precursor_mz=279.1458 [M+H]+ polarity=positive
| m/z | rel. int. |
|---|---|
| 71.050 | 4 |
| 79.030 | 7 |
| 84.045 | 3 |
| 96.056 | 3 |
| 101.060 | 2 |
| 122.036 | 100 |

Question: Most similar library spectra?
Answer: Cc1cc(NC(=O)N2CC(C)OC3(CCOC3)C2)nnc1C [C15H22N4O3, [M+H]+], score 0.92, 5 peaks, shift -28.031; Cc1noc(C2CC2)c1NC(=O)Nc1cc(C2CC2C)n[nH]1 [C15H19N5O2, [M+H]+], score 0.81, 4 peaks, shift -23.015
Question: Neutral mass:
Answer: 278.1379
Question: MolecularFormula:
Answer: C13H18N4O3
Question: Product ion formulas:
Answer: 122.036 C5H4N3O+, 96.056 C4H6N3+, 79.030 C4H3N2+, 71.050 C4H7O+
Question: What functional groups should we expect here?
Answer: urea, morpholine
Question: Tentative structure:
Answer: CC1CN(C(=O)Nc2cccnn2)CC2(CCOC2)O1
Question: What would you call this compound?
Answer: 7-methyl-N-(pyridazin-3-yl)-2,6-dioxa-9-azaspiro[4.5]decane-9-carboxamide
Question: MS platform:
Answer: Bruker timsTOF Pro 2
Question: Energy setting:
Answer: 60 eV
Question: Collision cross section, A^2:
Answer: 163.7
